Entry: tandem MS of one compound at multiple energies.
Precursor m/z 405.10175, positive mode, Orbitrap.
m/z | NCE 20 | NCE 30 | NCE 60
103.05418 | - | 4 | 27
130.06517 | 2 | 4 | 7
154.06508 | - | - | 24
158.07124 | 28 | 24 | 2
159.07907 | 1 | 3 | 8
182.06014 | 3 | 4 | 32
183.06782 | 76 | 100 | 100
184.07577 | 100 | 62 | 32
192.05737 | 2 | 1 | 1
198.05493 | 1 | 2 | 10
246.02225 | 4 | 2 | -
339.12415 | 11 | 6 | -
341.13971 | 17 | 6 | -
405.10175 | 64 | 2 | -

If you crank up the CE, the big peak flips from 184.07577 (C12H10NO+) to 183.06782 (C12H9NO+).
{"adduct": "[M+H]+", "formula": "C21H16N4O3S", "smiles": "c1(S(=O)(=O)Nc2cc(-c3ccccc3)[nH]n2)ccc2c3c(cccc13)C(=O)N2C"}
